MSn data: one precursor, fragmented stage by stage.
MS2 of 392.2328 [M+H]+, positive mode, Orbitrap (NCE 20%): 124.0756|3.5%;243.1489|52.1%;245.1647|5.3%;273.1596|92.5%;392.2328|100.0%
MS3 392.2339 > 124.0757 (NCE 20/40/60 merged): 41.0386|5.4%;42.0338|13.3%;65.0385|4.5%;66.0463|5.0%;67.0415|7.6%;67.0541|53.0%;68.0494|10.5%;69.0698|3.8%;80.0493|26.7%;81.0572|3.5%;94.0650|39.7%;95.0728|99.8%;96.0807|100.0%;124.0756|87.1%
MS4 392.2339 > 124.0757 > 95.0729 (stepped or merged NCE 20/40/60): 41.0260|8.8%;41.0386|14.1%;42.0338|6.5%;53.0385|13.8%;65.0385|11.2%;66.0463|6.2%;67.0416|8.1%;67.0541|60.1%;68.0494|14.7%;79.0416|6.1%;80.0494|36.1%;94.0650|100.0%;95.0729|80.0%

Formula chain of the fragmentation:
C24H30N3O2+ -(C17H20N2O)-> C7H10NO+ -(CHO)-> C6H9N+
Molecular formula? C24H29N3O2
Identify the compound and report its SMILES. Cc1cc(C)cc(NC(=O)CN2CCC(C(=O)N3CCc4ccccc43)CC2)c1
